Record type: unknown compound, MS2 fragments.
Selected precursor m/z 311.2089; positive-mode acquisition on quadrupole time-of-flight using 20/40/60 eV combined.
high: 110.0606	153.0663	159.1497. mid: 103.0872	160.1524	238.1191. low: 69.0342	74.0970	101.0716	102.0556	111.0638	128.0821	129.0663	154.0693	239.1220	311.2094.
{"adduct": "[M+H]+", "formula": "C15H26N4O3", "smiles": "CCN(CC(=O)NC(C)(C)C)C(=O)NCc1nc(C)c(C)o1"}
